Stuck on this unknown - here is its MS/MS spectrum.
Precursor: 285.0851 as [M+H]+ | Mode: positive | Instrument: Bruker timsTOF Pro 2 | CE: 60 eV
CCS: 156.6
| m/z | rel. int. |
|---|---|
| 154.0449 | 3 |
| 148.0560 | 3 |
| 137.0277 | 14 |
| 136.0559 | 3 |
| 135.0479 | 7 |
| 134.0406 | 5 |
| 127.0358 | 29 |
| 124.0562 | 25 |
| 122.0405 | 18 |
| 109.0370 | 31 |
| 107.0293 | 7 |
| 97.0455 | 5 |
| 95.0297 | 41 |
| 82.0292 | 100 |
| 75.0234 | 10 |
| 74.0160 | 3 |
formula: C13H11F3N2O2
name: N-(2,2-difluoroethyl)-N-(4-fluorophenyl)-3-methyl-1,2-oxazole-5-carboxamide
smiles: Cc1cc(C(=O)N(CC(F)F)c2ccc(F)cc2)on1
